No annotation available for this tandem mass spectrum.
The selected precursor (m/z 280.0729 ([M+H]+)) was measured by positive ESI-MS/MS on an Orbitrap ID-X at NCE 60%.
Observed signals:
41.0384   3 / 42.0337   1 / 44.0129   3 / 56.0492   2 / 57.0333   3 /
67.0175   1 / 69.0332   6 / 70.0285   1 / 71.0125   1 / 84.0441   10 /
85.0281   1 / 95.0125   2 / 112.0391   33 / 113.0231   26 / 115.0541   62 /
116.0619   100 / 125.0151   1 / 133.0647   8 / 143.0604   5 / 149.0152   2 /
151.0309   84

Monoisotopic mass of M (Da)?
279.0662
Composition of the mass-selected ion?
C14H15ClNO3+
Which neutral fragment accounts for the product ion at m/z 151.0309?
C5H7NO3
MolecularFormula:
C14H14ClNO3
What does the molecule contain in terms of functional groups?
carboxylic acid; amide; benzene ring; aryl chloride
What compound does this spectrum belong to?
2-[(4-chloro-2,3-dihydro-1H-inden-1-yl)carbamoyl]cyclopropane-1-carboxylic acid
Give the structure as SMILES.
O=C(O)C1CC1C(=O)NC1CCc2c(Cl)cccc21
